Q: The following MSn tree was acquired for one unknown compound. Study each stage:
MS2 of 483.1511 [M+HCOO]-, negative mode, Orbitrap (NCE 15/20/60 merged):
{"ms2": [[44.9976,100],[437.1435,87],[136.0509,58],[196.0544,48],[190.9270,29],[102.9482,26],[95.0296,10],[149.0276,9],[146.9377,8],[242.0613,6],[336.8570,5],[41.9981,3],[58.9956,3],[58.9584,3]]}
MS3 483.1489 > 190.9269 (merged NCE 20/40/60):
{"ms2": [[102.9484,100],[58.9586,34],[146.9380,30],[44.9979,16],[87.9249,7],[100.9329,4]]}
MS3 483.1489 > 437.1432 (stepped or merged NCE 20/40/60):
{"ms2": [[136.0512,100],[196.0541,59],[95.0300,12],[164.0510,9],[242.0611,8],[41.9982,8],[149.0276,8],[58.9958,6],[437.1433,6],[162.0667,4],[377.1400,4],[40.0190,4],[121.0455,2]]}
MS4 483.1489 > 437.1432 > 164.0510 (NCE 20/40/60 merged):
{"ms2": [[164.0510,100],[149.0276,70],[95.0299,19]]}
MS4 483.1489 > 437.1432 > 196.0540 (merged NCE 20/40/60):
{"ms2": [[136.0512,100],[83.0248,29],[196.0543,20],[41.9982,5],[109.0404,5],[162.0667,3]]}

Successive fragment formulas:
C24H24FN4O4S- -(CH2O2)-> C23H22FN4O2S- -(C15H12FNO)-> C8H10N3OS-
1. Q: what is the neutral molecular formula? C23H23FN4O2S
2. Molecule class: Benzenoids > Benzene and substituted derivatives > Benzoic acids and derivatives
3. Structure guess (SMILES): CC(NC(=O)c1ccc(Oc2nccnc2N2CCSCC2)cc1)c1ccc(F)cc1
